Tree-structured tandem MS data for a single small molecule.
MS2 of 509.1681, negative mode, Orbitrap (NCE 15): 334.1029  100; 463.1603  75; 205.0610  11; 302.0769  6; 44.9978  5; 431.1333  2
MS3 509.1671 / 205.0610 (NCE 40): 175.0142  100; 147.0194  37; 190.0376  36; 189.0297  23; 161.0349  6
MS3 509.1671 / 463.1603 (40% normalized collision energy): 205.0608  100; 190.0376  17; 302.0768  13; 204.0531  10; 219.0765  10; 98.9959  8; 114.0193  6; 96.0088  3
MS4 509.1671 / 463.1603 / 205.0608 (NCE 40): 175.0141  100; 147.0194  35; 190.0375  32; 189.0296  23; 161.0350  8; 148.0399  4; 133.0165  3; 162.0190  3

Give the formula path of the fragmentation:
C25H25N4O8-, minus C15H16N2O5 gives C10H9N2O3-
C25H25N4O8-, minus CH2O2 gives C24H23N4O6-, minus C14H14N2O3 gives C10H9N2O3-
Ion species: [M+HCOO]-
What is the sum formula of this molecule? C24H24N4O6
State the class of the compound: Carboxylic acids and derivatives
Resolved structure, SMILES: COC(=O)C(Cc1c[nH]c2ccccc12)NC(=O)Cn1cnc2cc(OC)c(OC)cc2c1=O
